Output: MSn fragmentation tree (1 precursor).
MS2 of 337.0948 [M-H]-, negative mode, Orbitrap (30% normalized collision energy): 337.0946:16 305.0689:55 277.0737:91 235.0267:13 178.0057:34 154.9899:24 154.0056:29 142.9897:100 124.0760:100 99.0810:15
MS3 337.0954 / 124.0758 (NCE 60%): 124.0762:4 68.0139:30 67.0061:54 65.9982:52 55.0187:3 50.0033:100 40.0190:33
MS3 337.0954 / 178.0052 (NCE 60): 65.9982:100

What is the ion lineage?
C16H18ClN2O4-, minus C9H8ClNO3 gives C7H10NO-
C16H18ClN2O4-, minus C7H13NO3 gives C9H5ClNO-
What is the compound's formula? C16H19ClN2O4. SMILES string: COC(=O)C1=NN(C(=O)c2cccc(Cl)c2)C(O)(C(C)(C)C)C1.
